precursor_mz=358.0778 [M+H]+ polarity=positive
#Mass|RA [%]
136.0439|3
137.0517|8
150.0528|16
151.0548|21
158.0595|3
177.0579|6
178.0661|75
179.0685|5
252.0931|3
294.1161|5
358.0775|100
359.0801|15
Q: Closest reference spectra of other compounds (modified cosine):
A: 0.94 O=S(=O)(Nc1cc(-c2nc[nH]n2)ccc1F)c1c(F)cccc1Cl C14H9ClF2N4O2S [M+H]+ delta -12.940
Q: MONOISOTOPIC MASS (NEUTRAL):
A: 357.0696
Q: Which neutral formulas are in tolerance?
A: C16H12FN5O2S (+2.7 ppm), C10H15Cl2F2N7O (+6.2 ppm), C9H15ClF2N7O2P (+6.7 ppm), C8H11ClF3N9O2 (+8.1 ppm); 118 CHNOPSFCl formulas within 10 ppm
Q: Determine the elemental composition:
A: C16H12FN5O2S
Q: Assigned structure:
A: Cc1cccc(S(=O)(=O)Nc2cc(-c3nc[nH]n3)ccc2F)c1C#N
Q: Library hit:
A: 2-cyano-N-[2-fluoro-5-(1H-1,2,4-triazol-3-yl)phenyl]-3-methylbenzene-1-sulfonamide
Q: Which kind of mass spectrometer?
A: Bruker timsTOF Pro 2
Q: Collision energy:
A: 20/40/60 eV combined
Q: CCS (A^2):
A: 176.4
